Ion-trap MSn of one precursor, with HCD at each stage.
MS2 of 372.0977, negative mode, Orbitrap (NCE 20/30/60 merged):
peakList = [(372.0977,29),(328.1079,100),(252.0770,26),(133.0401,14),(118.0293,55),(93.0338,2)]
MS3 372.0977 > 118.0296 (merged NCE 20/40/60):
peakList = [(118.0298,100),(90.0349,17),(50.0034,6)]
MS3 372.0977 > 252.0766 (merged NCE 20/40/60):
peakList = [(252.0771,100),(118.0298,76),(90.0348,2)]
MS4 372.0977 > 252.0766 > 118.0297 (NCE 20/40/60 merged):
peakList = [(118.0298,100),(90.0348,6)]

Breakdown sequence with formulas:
C21H14N3O4- -(C7H4O2)-> C14H10N3O2-
Adduct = [M-H]-
Formula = C21H15N3O4
Smiles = O=C(O)c1ccc(-n2nc(-c3ccccc3O)nc2-c2ccccc2O)cc1
Name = Deferasirox
